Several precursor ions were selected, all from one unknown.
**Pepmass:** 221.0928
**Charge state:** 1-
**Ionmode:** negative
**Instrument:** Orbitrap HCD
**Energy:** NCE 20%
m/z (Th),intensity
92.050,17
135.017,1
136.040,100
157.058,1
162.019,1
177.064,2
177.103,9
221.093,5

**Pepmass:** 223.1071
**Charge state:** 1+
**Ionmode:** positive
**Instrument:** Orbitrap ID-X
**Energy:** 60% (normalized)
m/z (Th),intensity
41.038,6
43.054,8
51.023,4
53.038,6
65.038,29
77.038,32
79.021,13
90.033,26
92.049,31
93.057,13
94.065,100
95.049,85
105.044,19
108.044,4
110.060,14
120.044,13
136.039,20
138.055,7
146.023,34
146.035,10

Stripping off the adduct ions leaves 222.1001 from 221.0928 as [M-H]-; 222.0998 from 223.1071 as [M+H]+.
FORMULA	C11H14N2O3
FRAGMENTS	from the [M+H]+ precursor, 146.023 C8H4NO2+; 95.049 C6H7O+; 94.065 C6H8N+; 92.049 C6H6N+; 77.038 C6H5+
SMILES	CC(C)NC(=O)Nc1cccc(C(=O)O)c1
